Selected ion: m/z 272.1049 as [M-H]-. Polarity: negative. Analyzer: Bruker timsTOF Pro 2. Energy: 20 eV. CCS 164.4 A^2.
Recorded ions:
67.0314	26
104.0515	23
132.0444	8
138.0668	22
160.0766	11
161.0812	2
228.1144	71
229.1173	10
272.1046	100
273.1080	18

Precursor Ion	C14H14N3O3-
Fragments	228.1144 C13H14N3O-; 104.0515 C7H6N-; 67.0314 C3H3N2-
Neutral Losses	CO2 (carbon dioxide) to 228.1144
Formula	C14H15N3O3
Rdbe	9
Groups	carboxylic acid; amide; benzene ring; pyrazole
Smiles	CC(C(=O)NCc1cccc(C(=O)O)c1)n1cccn1
Name	3-{[2-(1H-pyrazol-1-yl)propanamido]methyl}benzoic acid
